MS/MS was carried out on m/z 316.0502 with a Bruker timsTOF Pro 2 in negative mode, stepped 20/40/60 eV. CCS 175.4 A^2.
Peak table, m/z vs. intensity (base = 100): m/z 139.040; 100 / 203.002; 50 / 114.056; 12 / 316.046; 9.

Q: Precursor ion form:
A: [M-H]-
Q: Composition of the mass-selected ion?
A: C12H14NO7S-
Q: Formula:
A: C12H15NO7S
Q: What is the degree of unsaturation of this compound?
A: 6
Q: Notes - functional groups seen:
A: carboxylic acid, ester, methoxy, sulfonamide, pyrrolidine, furan
Q: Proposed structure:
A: COC(=O)c1cc(S(=O)(=O)N2CCCC2C(=O)O)oc1C
Q: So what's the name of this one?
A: 1-{[4-(methoxycarbonyl)-5-methylfuran-2-yl]sulfonyl}pyrrolidine-2-carboxylic acid
